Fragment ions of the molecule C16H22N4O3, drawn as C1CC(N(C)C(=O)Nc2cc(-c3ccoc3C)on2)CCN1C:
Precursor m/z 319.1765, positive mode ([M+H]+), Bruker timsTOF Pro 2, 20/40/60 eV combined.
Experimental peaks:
m/z        Rel. Int.  Ion
================================
69.9924    5
70.0652    7          C4H8N+
92.0493    3          C6H6N+
95.0491    2          C6H7O+
96.0810    2          C6H10N+
98.0966    88         C6H12N+
108.0450   2          C6H6NO+
109.0285   4
120.0449   9          C7H6NO+
121.0412   3          C6H5N2O+
129.1391   100        C7H17N2+
135.0558   13         C7H7N2O+
136.0400   3          C7H6NO2+
155.1185   3          C8H15N2O+
163.0505   3          C8H7N2O2+
191.0459   27         C9H7N2O3+
319.1764   2          C16H23N4O3+
